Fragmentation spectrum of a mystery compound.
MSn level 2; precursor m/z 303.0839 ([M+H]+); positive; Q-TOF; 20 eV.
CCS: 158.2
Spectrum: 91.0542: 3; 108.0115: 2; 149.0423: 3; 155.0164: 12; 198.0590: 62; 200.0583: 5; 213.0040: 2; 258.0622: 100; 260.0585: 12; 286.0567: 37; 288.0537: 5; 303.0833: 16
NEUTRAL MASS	302.0759
FORMULA	C12H18N2O3S2
RDBE	5
NAME	2-({[3-(dimethylsulfamoyl)phenyl]methyl}sulfanyl)propanamide
SMILES	CC(SCc1cccc(S(=O)(=O)N(C)C)c1)C(N)=O
